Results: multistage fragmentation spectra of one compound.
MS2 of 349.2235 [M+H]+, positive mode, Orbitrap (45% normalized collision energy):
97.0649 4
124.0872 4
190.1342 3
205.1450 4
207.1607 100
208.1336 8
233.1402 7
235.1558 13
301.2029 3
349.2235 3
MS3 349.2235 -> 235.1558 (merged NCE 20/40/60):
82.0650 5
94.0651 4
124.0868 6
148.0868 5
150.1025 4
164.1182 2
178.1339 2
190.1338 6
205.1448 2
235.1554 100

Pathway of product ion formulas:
C18H29N4O3+ -(C6H10O2)-> C12H19N4O+
Formula: C18H28N4O3
Smiles: n12c(nnc1C1CCN(C(=O)C(O)C3CCOCC3)CC1)CCCC2
